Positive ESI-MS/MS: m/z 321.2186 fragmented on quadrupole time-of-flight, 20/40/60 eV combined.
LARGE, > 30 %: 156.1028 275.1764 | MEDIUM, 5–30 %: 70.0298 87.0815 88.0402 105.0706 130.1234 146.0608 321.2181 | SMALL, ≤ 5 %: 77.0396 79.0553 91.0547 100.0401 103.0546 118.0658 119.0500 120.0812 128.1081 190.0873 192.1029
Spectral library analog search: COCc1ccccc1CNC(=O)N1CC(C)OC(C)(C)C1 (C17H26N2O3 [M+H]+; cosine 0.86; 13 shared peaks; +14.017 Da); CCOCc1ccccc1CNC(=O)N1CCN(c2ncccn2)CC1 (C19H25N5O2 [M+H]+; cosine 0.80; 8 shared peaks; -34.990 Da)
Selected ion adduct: [M+H]+
Which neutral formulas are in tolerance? C15H29FN2O4 (+0.6 ppm), C18H28N2O3 (+4.2 ppm), C15H32N2O3S (-6.4 ppm), C23H28O (-8.4 ppm), C18H31ClF2 (+9.6 ppm); 16 CHNOPSFCl formulas within 10 ppm
State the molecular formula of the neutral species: C18H28N2O3
Observed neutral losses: C2H6O (ethanol) to 275.1764
Detected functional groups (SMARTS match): urea, benzene ring, morpholine
Assigned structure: O1CCN(C(=O)NCc2ccccc2COCC)CC1(C)CC
Name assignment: N-{[2-(ethoxymethyl)phenyl]methyl}-2-ethyl-2-methylmorpholine-4-carboxamide
